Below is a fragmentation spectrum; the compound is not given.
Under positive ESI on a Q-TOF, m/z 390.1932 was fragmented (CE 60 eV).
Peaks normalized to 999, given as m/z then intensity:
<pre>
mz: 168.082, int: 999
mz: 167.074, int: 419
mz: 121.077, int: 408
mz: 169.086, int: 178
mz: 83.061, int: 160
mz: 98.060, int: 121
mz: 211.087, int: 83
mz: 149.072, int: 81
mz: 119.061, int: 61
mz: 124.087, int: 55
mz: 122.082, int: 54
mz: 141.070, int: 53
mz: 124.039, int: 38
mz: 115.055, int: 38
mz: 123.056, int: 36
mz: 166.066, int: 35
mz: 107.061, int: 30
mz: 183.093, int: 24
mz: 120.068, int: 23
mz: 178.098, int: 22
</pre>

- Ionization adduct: [M+H]+
- Monoisotopic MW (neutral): 389.1852
- Deduce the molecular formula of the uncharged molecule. C22H23N5O2
- Structure, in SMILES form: CN1C(=O)CC(C(=O)NCc2ccc(-c3ccncc3)cc2)C1c1nccn1C
